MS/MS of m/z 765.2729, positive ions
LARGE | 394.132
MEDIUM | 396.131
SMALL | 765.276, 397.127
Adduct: [2M+Na]+
Formula: C18H21N5O2S
Instrument: Bruker timsTOF Pro 2
Collision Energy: 20 eV
Ccs: 269.1
